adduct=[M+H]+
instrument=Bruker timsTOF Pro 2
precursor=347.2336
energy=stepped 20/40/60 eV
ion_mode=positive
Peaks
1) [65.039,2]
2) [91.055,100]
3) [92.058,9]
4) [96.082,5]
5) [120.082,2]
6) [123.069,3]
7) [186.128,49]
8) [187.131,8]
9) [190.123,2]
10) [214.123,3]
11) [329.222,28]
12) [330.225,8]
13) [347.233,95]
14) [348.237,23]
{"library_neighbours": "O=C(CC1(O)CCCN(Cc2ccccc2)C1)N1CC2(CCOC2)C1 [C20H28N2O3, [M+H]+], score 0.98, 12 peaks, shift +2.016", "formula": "C20H30N2O3", "precursor_ion": "C20H31N2O3+", "fragments": "329.222 C20H29N2O2+; 214.123 C14H16NO+; 186.128 C13H16N+; 96.082 C6H10N+; 91.055 C7H7+", "diagnostic_ions": "91.055 = benzyl/tropylium", "groups": "amide; alcohol; tertiary amine; benzene ring; piperidine", "smiles": "CC(NC(=O)CC1(O)CCCN(Cc2ccccc2)C1)C1CCOC1"}
